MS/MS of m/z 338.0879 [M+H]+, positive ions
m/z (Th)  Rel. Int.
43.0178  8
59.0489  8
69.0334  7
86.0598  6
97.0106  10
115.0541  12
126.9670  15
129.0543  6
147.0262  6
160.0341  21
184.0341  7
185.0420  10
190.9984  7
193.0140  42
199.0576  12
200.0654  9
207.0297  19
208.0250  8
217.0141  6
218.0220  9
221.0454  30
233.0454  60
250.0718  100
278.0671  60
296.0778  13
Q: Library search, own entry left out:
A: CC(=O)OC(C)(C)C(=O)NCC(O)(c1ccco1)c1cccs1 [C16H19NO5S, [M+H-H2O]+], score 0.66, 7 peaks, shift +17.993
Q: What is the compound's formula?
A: C16H19NO3S2
Q: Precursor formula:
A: C16H20NO3S2+
Q: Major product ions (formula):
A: 296.0778 C14H18NO2S2+, 278.0671 C14H16NOS2+, 250.0718 C13H16NS2+, 208.0250 C10H10NS2+, 193.0140 C10H9S2+, 97.0106 C5H5S+, 59.0489 C3H7O+, 43.0178 C2H3O+
Q: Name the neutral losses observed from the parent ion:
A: C2H2O (ketene) to 296.0778, C2H4O2 (acetic acid) to 278.0671
Q: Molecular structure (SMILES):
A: C(Cc1ccc(-c2cccs2)s1)NC(=O)C(C)(C)OC(C)=O
Q: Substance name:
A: 1-[(2-{[2,2'-bithiophene]-5-yl}ethyl)carbamoyl]-1-methylethyl acetate
Q: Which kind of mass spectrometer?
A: Orbitrap ID-X, MSn scans merged into one pseudo-MS2
Q: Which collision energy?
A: merged NCE 15/20/40/60
